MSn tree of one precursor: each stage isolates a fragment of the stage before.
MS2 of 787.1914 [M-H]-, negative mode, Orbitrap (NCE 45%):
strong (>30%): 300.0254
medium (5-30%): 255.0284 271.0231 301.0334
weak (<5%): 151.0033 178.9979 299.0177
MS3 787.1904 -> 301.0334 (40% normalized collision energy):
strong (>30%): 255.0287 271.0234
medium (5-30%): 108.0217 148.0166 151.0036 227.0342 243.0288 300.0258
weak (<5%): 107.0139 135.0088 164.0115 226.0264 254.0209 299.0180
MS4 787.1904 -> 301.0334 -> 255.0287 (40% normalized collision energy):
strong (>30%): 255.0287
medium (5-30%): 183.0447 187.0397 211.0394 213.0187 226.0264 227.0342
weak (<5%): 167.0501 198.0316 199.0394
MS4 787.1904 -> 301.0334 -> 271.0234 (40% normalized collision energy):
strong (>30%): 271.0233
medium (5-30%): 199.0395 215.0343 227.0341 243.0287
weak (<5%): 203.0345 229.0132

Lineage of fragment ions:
C33H39O22- -(C18H30O15)-> C15H9O7- -(CH2O2)-> C14H7O5-
C33H39O22- -(C18H30O15)-> C15H9O7- -(CH2O)-> C14H7O6-
1. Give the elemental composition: C33H40O22
2. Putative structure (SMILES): O=c1c(OC2OC(CO)C(O)C(O)C2OC2OC(CO)C(O)C(O)C2OC2OC(CO)C(O)C(O)C2O)c(-c2ccc(O)c(O)c2)oc2cc(O)cc(O)c12
